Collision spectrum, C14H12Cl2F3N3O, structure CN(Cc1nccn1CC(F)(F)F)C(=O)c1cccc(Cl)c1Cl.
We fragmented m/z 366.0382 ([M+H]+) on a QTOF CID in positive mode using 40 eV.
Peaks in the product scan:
144.961 10
163.049 100
172.956 95
CCS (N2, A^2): 173.4
